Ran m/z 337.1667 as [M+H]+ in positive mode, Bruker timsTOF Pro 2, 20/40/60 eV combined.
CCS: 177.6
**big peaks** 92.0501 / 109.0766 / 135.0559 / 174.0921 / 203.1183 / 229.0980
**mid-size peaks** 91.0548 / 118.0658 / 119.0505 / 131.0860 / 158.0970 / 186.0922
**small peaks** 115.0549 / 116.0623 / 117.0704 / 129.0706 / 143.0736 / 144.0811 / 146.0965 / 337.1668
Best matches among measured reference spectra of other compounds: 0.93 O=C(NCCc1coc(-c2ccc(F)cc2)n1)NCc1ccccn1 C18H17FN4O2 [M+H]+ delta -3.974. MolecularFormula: C19H20N4O2. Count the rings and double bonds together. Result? 12. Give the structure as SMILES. Cc1ccc(-c2nc(CCNC(=O)NCc3ccccn3)co2)cc1.
